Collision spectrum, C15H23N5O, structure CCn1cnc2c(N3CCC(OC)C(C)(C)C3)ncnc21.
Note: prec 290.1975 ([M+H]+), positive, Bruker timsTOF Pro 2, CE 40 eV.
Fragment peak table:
<peaks>
148.0624[35];
176.0934[100];
188.0939[11];
202.1091[12];
216.1247[30];
230.1404[19];
258.1717[22];
290.1977[12]
</peaks>
Collision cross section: 168.7
